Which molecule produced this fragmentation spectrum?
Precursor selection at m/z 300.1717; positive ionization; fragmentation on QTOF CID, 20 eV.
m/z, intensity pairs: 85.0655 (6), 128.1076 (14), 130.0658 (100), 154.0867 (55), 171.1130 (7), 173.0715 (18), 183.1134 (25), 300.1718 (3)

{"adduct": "[M+H]+", "neutral_mass": "299.1634", "formula": "C17H21N3O2", "smiles": "C12(CCC1)CN(C(=O)NCc1cc3ccccc3[nH]1)CCO2", "name": "N-[(1H-indol-2-yl)methyl]-5-oxa-8-azaspiro[3.5]nonane-8-carboxamide"}
